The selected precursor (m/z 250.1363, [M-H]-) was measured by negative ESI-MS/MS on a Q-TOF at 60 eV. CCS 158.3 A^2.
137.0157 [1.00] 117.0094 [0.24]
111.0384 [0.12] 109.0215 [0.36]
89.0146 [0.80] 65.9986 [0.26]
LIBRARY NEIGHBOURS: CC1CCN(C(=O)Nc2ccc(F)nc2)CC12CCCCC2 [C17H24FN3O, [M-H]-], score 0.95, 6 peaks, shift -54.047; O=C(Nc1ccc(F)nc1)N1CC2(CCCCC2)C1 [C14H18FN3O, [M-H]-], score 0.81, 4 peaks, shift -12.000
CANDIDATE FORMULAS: C13H18FN3O (+0.7 ppm), C15H22ClN (-2.0 ppm), C11H23FNO2P (-5.8 ppm), C8H21N5O2S (+7.9 ppm); 9 CHNOPSFCl formulas within 10 ppm
FORMULA: C13H18FN3O
SMILES: CC1CCCCN(C(=O)Nc2ccc(F)nc2)C1
